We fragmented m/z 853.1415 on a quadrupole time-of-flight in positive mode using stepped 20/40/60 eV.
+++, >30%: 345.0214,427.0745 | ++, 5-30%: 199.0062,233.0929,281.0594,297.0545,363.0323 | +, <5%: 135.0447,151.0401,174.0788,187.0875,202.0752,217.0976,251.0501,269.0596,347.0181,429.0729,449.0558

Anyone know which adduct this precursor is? [2M+H]+
If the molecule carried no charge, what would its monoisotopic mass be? 426.0668
Give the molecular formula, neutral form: C16H18N4O6S2
Give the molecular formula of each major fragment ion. 199.0062 C8H7O4S+
How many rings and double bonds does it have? 10
Structure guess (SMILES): COc1cc(OC)c(S(=O)(=O)n2ccc(C)n2)cc1S(=O)(=O)n1ccc(C)n1
